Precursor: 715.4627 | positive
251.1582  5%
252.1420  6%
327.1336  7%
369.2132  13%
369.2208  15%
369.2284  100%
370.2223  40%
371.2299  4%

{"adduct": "[2M+Na]+", "formula": "C19H30N4O2", "instrument": "Bruker timsTOF Pro 2", "collision_energy": "60 eV", "ccs": "263.4"}
